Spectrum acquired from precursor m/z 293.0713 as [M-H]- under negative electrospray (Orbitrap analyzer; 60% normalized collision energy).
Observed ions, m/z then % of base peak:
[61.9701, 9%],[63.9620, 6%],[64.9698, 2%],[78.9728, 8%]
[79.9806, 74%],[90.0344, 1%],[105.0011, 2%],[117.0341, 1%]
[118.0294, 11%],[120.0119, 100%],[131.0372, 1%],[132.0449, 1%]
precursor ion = C12H13N4O3S-
formula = C12H14N4O3S
rdbe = 8
smiles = O=S(=O)(NCc1cn(-c2ccc(O)cc2)nn1)C1CC1
